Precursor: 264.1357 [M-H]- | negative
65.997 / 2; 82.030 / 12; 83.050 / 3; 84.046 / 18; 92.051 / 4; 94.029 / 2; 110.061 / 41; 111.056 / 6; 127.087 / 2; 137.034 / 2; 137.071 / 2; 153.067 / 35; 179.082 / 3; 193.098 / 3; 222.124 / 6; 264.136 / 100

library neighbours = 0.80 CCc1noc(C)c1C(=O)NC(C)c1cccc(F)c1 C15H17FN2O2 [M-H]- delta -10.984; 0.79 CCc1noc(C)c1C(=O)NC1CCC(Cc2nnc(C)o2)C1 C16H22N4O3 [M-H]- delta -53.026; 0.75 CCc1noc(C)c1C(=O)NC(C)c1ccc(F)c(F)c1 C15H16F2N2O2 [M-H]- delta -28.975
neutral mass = 265.1426
formula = C13H19N3O3
fragments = 222.124 C11H16N3O2-, 153.067 C7H9N2O2-, 111.056 C5H7N2O-, 110.061 C6H8NO-, 92.051 C6H6N-, 84.046 C4H6NO-, 82.030 C4H4NO-
rdbe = 6
smiles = CCc1noc(C)c1C(=O)NCCNC(=O)C1CC1
name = N-[2-(cyclopropylformamido)ethyl]-3-ethyl-5-methyl-1,2-oxazole-4-carboxamide
instrument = Bruker timsTOF Pro 2
collision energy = 20/40/60 eV combined
ccs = 165.2
